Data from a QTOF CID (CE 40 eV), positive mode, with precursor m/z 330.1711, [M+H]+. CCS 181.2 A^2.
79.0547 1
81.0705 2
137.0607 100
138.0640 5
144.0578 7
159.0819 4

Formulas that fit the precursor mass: C16H24FNO5 (-0.1 ppm), C19H23NO4 (+3.4 ppm), C17H25F2NOS (+4.0 ppm); 35 CHNOPSFCl formulas within 10 ppm. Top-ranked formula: C19H23NO4. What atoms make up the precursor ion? C19H24NO4+. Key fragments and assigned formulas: 159.0819 C11H11O+, 144.0578 C10H8O+, 137.0607 C8H9O2+. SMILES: CCc1oc(C(=O)N2CC(O)CC2c2cccc(OC)c2)cc1C.
